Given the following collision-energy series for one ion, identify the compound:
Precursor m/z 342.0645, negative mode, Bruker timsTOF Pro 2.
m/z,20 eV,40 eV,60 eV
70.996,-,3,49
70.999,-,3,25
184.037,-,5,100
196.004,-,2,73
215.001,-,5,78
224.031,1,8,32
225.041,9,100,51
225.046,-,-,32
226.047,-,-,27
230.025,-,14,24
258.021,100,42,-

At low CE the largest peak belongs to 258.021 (C11H7F3NOS-); by high CE, 184.037 (C9H5F3N-) is largest.
What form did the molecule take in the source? [M-H]-. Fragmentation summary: 258.021 C11H7F3NOS-; 230.025 C10H7F3NS-; 226.047 C11H7F3NO-; 184.037 C9H5F3N-; 70.996 C3H3S-. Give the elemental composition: C13H12F3N5OS. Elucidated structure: Cn1nnnc1SC1CCN(c2ccc(C(F)(F)F)cc2)C1=O.
